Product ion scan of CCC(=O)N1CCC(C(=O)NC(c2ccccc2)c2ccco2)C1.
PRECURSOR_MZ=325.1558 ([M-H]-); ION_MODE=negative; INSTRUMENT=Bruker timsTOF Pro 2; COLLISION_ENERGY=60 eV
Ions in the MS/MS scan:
70.0297;61
72.0457;27
101.0404;50
113.0715;242
117.0351;48
127.0542;26
142.0662;48
170.0609;999
Collision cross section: 185.1
